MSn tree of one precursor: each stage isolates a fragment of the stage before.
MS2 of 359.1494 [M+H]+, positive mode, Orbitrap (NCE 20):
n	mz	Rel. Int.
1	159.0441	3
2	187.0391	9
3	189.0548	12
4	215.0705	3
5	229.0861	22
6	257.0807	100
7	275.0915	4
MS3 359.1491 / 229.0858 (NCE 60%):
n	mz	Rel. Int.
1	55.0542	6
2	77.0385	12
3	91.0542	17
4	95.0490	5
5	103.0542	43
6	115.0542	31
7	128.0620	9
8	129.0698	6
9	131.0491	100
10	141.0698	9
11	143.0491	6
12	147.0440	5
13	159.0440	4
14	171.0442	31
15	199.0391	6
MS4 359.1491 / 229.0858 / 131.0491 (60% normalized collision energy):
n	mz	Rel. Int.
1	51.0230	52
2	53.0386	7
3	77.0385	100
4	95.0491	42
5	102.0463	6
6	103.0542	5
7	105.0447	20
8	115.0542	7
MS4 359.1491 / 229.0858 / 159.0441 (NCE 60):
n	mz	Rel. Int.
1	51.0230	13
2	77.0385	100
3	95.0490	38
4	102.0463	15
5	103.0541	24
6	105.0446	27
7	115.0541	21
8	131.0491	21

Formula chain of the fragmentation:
C20H23O6+, minus C6H10O3 gives C14H13O3+, minus C5H6O2 gives C9H7O+
C20H23O6+, minus C6H10O3 gives C14H13O3+, minus C4H6O gives C10H7O2+
1. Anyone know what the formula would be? C20H22O6
2. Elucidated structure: C=C1COC(c2c(OC)ccc3ccc(=O)oc23)C1OC(=O)CC(C)C
